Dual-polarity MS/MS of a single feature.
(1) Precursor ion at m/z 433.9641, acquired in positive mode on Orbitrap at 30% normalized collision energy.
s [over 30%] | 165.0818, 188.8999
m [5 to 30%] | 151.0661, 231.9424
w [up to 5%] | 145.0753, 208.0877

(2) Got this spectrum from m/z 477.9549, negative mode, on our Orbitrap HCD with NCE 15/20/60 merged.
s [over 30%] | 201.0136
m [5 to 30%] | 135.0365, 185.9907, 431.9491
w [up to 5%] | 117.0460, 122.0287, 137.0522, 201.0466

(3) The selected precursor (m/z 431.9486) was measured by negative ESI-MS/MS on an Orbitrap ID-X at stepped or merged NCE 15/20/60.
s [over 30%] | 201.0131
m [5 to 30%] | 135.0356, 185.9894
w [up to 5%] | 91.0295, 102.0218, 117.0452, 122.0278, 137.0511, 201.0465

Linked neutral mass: 432.9568 from 433.9641 as [M+H]+; 432.9567 from 477.9549 as [M+HCOO]-; 432.9559 from 431.9486 as [M-H]-
1. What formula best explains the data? C14H13BrFN3O3S2
2. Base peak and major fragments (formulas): from the [M+HCOO]- precursor, 431.9491 C14H12BrFN3O3S2-, 201.0136 C7H6FN2O2S-, 135.0365 C7H4FN2-
3. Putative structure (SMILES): CN1c2ccc(F)cc2N(CCNC(=O)c2cc(Br)cs2)S1(=O)=O
